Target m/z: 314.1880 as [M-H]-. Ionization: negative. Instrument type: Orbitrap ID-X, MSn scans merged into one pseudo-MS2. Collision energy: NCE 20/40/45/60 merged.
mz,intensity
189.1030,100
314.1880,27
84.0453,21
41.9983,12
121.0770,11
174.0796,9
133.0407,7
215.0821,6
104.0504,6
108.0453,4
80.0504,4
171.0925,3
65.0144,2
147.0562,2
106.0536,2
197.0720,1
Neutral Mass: 315.1947
Precursor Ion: C18H24N3O2-
Fragments: 189.1030 C11H13N2O-; 84.0453 C4H6NO-; 41.9983 CNO-
Diagnostic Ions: 41.9983 = cyanate
Formula: C18H25N3O2
Rdbe: 8
Groups: amide, urea, benzene ring
Smiles: O=C(Nc1cc(NC(=O)NC2CCCCC2)ccc1C)C1CC1
